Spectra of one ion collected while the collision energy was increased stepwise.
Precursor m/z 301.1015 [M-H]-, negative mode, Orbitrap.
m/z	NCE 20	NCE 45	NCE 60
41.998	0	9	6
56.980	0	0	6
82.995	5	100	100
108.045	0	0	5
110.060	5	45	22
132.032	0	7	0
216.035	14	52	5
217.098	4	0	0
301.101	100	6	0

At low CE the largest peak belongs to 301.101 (C16H17N2O2S-); by high CE, 82.995 (C4H3S-) is largest.
{"formula": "C16H18N2O2S", "smiles": "O=C(NC(c1cccnc1)C1CCOCC1)c1ccsc1"}
